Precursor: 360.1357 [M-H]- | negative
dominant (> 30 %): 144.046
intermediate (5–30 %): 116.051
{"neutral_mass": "361.1426", "candidate_formulas": "C21H19N3O3 (+0.9 ppm), C13H30Cl2N3O2P (-6.3 ppm), C9H25FN7O3PS (-8.7 ppm); 81 CHNOPSFCl formulas within 10 ppm", "formula": "C21H19N3O3", "precursor_ion": "C21H18N3O3-", "name": "N-[(3-cyclopropaneamidophenyl)methyl]-1-oxo-1,2-dihydroisoquinoline-3-carboxamide", "smiles": "O=C(NCc1cccc(NC(=O)C2CC2)c1)c1cc2ccccc2c(=O)[nH]1", "instrument": "Bruker timsTOF Pro 2", "collision_energy": "60 eV", "ccs": "186.9"}
